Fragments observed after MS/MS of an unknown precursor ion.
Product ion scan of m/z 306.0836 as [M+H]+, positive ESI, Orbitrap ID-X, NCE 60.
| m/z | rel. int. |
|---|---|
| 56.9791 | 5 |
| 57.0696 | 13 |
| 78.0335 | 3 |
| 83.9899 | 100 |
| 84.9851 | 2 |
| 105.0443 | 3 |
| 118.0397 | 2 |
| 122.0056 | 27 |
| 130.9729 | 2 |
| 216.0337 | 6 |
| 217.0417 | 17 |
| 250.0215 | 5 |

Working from [M+H]+: M = 306.0836 - 1.0073 = 305.0763 Da.
5 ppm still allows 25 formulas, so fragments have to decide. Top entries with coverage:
C12H17ClFN3OS -0.5 ppm, 100%
C13H15N5S2 -1.8 ppm, 100%
C14H21Cl2NS -2.8 ppm, 95%
Coverage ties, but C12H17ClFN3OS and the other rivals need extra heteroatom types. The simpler C13H15N5S2 is right (-1.8 ppm; RDBE 9).
Top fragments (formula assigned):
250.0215 C9H8N5S2+, loss of butene (C4H8)
217.0417 C9H7N5S+, loss of C4H9S
216.0337 C9H6N5S+, loss of C4H10S
57.0696 C4H9+, loss of C9H7N5S2; butyl cation
Solution: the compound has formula C13H15N5S2 and SMILES CC(C)(C)SCc1nnc2sc(-c3cccnc3)nn12.
